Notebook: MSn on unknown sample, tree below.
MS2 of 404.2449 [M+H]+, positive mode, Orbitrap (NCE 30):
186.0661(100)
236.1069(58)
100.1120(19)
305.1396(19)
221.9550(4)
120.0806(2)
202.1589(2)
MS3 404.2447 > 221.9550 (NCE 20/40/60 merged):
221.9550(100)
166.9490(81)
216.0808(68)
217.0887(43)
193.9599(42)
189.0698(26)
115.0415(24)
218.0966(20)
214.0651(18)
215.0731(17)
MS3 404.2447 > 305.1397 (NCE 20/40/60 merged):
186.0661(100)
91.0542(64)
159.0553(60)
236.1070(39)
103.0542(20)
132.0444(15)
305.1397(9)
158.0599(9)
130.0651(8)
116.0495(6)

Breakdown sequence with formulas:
C24H30N5O+ -(C6H13N)-> C18H17N4O+
MolecularFormula: C24H29N5O. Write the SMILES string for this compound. CC1CCN(C(CNC(=O)c2ccccc2Cn2cncn2)c2ccccc2)CC1.
